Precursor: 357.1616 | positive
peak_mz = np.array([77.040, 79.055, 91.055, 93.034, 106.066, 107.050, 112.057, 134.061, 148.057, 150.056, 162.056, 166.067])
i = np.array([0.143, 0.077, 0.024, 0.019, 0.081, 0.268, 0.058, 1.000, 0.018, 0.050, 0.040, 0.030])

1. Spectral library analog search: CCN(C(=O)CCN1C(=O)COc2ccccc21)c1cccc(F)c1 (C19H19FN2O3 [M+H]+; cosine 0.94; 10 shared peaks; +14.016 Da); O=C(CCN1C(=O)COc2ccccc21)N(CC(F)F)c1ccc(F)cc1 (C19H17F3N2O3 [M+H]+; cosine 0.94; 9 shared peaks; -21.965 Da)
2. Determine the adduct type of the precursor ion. [M+H]+
3. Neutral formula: C20H21FN2O3
4. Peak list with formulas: 166.067 C9H9FNO+; 112.057 C6H7FN+
5. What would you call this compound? N-(4-fluorophenyl)-3-(3-oxo-3,4-dihydro-2H-1,4-benzoxazin-4-yl)-N-(propan-2-yl)propanamide
6. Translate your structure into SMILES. CC(C)N(C(=O)CCN1C(=O)COc2ccccc21)c1ccc(F)cc1
7. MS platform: Bruker timsTOF Pro 2
8. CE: 60 eV
9. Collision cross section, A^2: 183.9
